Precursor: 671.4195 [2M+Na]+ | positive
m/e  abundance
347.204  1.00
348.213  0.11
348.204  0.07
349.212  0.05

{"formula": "C16H28N4O3", "rdbe": "5", "instrument": "Bruker timsTOF Pro 2", "collision_energy": "20 eV", "ccs": "254.0"}
